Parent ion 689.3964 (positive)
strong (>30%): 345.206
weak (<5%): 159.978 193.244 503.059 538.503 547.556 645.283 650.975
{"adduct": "[2M+H]+", "formula": "C17H24N6O2", "precursor_ion": "C34H49N12O4+", "rdbe": "9", "instrument": "Bruker timsTOF Pro 2", "collision_energy": "40 eV", "ccs": "290.2"}
